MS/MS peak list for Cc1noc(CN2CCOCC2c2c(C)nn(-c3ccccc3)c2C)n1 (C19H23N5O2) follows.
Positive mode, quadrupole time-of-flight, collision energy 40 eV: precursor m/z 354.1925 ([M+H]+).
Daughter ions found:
strong (>30%): 185.108 [C12H13N2+] 215.118 [C13H15N2O+]
medium (5-30%): 199.124 [C13H15N2+] 98.060 [C5H8NO+] 173.108 [C11H13N2+] 118.065 270.160 [C16H20N3O+] 140.082 [C6H10N3O+] 99.057 [C4H7N2O+] 226.134 [C14H16N3+]
weak (<5%): 144.081 257.153 197.108 [C13H13N2+] 187.120 214.110 [C11H12N5+] 143.073
Ion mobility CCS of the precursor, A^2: 179.7
